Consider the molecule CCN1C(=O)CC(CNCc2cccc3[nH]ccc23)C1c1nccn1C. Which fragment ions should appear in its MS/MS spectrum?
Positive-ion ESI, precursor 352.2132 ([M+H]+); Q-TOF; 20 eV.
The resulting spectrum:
83.0607	0.02 [C4H7N2+];
130.0657	1.00 [C9H8N+];
149.0716	0.05 [C8H9N2O+];
223.1561	0.41 [C11H19N4O+];
307.1563	0.11 [C18H19N4O+];
352.2135	0.21 [C20H26N5O+]
CCS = 180.1
